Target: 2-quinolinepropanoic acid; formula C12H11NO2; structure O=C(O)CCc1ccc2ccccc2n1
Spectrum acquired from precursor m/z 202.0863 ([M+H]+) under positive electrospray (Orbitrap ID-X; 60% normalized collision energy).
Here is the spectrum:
ProductMz, relative abundance
156.0807, 100
128.0494, 95
146.0600, 56
143.0730, 15
115.0542, 10
142.0652, 8
160.0758, 6
154.0653, 3
130.0651, 3
140.0496, 3
95.0491, 2
116.0495, 2
155.0732, 2
